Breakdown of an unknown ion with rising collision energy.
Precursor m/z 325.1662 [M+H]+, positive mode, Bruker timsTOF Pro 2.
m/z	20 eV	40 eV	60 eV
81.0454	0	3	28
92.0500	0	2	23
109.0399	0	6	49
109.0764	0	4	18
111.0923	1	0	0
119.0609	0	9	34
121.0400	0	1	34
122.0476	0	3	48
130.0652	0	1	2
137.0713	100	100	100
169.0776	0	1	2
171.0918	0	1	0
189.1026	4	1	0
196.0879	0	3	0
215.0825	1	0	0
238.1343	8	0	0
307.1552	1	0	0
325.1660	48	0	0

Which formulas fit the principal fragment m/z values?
137.0713 C7H9N2O+, 122.0476 C6H6N2O+, 121.0400 C6H5N2O+, 119.0609 C7H7N2+, 109.0764 C6H9N2+, 92.0500 C6H6N+
Elemental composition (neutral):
C18H20N4O2
Suggested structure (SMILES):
CC(C)c1[nH]ncc1C(=O)N1CCOC(c2cccc(C#N)c2)C1
